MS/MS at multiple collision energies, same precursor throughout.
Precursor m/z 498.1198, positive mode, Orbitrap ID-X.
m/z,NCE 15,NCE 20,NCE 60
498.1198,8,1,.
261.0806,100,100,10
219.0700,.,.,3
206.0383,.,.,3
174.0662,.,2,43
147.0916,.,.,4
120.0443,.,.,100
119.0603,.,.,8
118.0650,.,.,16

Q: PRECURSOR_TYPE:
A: [M+H]+
Q: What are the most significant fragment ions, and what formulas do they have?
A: 261.0806 C12H13N4OS+
Q: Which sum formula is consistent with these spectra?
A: C22H23N7OS3
Q: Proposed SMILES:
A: c1cc(-c2nnc(SCC(=O)Nc3nnc(SCc4cccc(C)c4)s3)n2CC)ccc1N
